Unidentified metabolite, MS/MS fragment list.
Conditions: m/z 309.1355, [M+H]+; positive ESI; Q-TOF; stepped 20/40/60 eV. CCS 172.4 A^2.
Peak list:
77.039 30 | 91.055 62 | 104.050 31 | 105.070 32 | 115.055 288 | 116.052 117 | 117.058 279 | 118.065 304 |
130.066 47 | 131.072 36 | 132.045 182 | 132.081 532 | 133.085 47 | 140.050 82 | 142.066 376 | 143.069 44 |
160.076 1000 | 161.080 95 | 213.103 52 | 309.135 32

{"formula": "C17H16N4O2", "smiles": "CC1Cc2ccccc2N1C(=O)c1cc(Cn2cccn2)on1"}
